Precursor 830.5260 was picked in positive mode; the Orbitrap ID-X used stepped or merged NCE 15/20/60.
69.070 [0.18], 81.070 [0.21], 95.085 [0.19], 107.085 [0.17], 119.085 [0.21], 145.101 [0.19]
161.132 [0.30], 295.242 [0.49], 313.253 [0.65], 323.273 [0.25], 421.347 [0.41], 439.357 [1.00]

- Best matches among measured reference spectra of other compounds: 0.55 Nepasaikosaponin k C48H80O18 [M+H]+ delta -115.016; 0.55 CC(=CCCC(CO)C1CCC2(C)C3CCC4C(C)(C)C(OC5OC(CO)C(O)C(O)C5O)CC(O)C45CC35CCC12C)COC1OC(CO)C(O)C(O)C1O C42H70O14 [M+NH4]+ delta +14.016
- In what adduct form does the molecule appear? [M+NH4]+
- Molecular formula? C43H72O14
- Unsaturation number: 8
- State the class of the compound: Lipids and lipid-like molecules > Steroids and steroid derivatives > Steroidal glycosides
- functional_groups: alcohol, methoxy, glycoside, steroid-type tetracycle
- Putative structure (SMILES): COC1C=C2C(CCC(OC3OC(CO)C(O)C(O)C3O)C2(C)C)C2(C)CCC3(C)C(C(C)C(O)C(C=C(C)C)OC4OC(CO)C(O)C(O)C4O)CCC3(C)C12
- Name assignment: Karaviloside V
- Which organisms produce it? Momordica charantia
